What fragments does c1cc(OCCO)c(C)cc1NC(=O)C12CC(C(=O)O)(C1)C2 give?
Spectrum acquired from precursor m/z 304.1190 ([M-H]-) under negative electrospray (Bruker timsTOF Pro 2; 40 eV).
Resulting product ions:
m/z 120.045, 3 [C7H6NO-] / 121.053, 100 [C7H7NO-] / 148.040, 31 [C8H6NO2-] / 171.081, 11 / 174.056, 3 [C10H8NO2-] / 200.072, 11 [C12H10NO2-] / 214.088, 22 [C13H12NO2-].
CCS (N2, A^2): 187.7
